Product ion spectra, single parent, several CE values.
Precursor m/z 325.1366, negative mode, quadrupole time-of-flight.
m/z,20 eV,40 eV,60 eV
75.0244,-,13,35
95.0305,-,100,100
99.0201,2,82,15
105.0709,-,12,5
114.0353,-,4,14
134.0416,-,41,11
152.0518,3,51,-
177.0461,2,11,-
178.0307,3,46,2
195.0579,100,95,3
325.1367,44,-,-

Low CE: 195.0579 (C9H8FN2O2-) most intense. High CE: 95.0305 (C6H4F-) most intense.
What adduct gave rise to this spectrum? [M-H]-
Propose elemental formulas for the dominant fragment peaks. 195.0579 C9H8FN2O2-, 178.0307 C9H5FNO2-, 177.0461 C12H5N2-, 152.0518 C8H7FNO-, 134.0416 C8H5FN-, 114.0353 C8H4N-, 105.0709 C8H9-, 99.0201 C3H3N2O2-
Which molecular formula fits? C19H19FN2O2
Putative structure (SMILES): CC1(NC(=O)CNC(=O)c2cccc(F)c2)Cc2ccccc2C1
Compound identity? 2-[(3-fluorophenyl)formamido]-N-(2-methyl-2,3-dihydro-1H-inden-2-yl)acetamide
